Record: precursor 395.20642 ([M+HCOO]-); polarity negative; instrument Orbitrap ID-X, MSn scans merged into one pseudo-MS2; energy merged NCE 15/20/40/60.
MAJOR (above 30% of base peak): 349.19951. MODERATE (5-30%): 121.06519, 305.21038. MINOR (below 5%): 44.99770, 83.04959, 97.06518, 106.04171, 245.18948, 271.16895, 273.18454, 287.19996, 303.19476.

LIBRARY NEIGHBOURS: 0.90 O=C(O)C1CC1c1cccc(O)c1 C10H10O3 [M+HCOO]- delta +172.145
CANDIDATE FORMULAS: C14H31N4O4P (-0.2 ppm), C13H27FN6O4 (+1.2 ppm), C20H30O5 (-3.2 ppm), C18H29F3O3 (+3.8 ppm), C16H26N6O3 (+4.5 ppm); 11 CHNOPSFCl formulas within 5 ppm
FORMULA: C20H30O5
PRECURSOR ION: C21H31O7-
FRAGMENTS: 349.19951 C20H29O5-; 305.21038 C19H29O3-; 273.18454 C18H25O2-; 121.06519 C8H9O-; 106.04171 C7H6O-
CLASS: Naphthofurans
SMILES: CC1C2=CC(=O)OC2(O)CC2C1C(O)CC1C(C)(CO)CCCC21C
